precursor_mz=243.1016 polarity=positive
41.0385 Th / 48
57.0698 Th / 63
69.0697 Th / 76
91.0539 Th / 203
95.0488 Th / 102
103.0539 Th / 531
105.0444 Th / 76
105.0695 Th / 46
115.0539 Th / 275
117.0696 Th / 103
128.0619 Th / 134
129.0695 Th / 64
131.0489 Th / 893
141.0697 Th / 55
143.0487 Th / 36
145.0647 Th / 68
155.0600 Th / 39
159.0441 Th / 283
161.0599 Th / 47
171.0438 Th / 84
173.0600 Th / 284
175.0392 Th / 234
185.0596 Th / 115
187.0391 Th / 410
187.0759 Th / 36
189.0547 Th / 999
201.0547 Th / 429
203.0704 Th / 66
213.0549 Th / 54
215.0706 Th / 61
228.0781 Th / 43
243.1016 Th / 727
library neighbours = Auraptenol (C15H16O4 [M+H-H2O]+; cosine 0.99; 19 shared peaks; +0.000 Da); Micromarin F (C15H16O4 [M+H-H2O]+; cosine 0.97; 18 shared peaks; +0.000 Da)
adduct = [M+H-2H2O]+
formula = C15H18O5
class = Phenylpropanoids and polyketides > Coumarins and derivatives
groups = alcohol, methoxy, benzene ring
name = Meranzin
smiles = COc1ccc2ccc(=O)oc2c1CC(O)C(C)(C)O
instrument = Orbitrap ID-X
collision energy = merged NCE 20/30/60
